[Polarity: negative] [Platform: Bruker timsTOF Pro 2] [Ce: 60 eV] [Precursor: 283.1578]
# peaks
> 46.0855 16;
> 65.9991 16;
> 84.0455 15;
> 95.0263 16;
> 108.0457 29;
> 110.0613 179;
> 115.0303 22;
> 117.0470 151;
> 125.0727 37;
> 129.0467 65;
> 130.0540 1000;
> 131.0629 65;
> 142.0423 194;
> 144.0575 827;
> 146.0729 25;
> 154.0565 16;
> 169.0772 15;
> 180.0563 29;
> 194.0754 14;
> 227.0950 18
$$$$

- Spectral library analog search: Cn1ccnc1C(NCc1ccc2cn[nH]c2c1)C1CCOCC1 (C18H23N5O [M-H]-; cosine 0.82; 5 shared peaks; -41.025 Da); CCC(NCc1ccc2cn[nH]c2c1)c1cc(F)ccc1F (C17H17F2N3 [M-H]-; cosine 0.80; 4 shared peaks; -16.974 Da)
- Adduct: [M-H]-
- Provide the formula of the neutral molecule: C16H20N4O
- Major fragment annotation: 144.0575 C8H6N3-, 131.0629 C8H7N2-, 130.0540 C8H6N2-, 129.0467 C8H5N2-, 125.0727 C6H9N2O-, 117.0470 C7H5N2-, 110.0613 C6H8NO-
- Structure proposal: c1cc(CNC2CCC(=O)NC23CCC3)cc2[nH]ncc12
